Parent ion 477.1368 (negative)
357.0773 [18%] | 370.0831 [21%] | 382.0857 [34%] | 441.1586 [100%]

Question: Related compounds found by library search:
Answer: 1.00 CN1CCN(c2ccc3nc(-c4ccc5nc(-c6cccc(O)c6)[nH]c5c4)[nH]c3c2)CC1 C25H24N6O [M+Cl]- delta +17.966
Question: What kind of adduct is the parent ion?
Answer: [M+Cl]-
Question: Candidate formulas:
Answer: C25H23ClN6 (+0.3 ppm), C18H32Cl2F4O3 (+2.1 ppm), C15H28F5N2O5P (+4.1 ppm); 110 CHNOPSFCl formulas within 5 ppm
Question: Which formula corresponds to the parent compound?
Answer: C25H23ClN6
Question: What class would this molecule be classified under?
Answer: Benzimidazoles / Phenylbenzimidazoles
Question: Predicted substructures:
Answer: tertiary amine; aniline nitrogen; benzene ring; piperazine; imidazole; aryl chloride
Question: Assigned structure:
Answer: c1cc(-c2nc3ccc(-c4nc5ccc(N6CCN(C)CC6)cc5[nH]4)cc3[nH]2)ccc1Cl
Question: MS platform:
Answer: Orbitrap ID-X
Question: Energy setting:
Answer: merged NCE 15/20/60
